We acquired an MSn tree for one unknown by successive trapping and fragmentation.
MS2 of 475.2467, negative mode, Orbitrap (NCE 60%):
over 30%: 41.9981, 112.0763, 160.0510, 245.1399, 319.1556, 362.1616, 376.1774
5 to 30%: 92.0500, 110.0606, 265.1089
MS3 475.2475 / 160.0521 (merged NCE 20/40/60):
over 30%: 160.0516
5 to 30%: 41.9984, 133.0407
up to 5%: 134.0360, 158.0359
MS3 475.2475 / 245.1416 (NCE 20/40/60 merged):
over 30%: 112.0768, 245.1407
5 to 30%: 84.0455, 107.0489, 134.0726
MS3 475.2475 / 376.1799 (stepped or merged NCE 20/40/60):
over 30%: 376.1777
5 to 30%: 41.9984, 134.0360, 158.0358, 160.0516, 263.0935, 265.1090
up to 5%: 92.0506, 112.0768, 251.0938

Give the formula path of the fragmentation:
C26H31N6O3-, minus C18H25N3O2 gives C8H6N3O-
C26H31N6O3-, minus C13H14N2O2 gives C13H17N4O-
adduct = [M-H]-
formula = C26H32N6O3
smiles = NC(=O)C1CCCN(c2ccc(C(=O)Nc3ccc(N4CCN(C(=O)C5CC5)CC4)nc3)cc2)C1
